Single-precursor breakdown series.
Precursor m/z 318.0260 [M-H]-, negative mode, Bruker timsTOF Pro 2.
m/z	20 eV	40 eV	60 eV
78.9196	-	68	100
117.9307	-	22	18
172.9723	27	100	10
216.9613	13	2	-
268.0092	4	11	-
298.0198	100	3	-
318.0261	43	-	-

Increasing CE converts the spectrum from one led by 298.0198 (C11H13BrN3O2-) to one led by 78.9196 (Br-).
Interpreted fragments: 298.0198 C11H13BrN3O2-; 268.0092 C10H11BrN3O-; 172.9723 C5H6BrN2-; 78.9196 Br-. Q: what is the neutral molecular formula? C11H15BrFN3O2. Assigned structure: C(=O)(c1[nH]nc(CC)c1Br)N1CC(F)CC1CO.
